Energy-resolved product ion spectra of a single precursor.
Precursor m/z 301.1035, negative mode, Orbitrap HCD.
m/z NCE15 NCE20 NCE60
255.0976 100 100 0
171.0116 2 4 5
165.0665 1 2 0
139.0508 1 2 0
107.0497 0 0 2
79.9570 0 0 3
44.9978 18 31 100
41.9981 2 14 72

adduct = [M+HCOO]-
fragments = 255.0976 C11H15N2O5-; 41.9981 CNO-
formula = C11H16N2O5
smiles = CCc1cn(C2CC(O)C(CO)O2)c(=O)[nH]c1=O
name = edoxudine
